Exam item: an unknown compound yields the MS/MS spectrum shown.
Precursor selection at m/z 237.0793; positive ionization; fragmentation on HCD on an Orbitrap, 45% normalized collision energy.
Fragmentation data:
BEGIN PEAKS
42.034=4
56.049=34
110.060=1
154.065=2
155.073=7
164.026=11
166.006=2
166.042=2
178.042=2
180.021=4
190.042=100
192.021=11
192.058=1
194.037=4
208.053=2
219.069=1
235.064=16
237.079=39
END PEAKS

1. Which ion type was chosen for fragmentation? [M+H]+
2. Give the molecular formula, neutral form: C12H13ClN2O
3. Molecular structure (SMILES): O=C1Nc2cc(Cl)ccc2C12CCNCC2
